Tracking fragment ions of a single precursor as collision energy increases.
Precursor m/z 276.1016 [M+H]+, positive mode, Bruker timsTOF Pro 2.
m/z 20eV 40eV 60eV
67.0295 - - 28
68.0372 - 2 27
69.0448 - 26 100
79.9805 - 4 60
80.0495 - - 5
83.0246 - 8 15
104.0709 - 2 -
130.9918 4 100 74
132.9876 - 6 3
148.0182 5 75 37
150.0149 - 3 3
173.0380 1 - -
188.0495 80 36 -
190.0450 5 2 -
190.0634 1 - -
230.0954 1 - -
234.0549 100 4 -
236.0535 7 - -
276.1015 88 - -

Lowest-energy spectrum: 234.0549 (C7H12N3O4S+) on top. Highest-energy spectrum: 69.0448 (C3H5N2+) on top.
Q: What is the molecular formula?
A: C10H17N3O4S
Q: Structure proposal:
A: c1c(S(=O)(=O)NC(C)(C)C(=O)O)cnn1C(C)C
Q: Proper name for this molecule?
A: 2-methyl-2-[1-(propan-2-yl)-1H-pyrazole-4-sulfonamido]propanoic acid
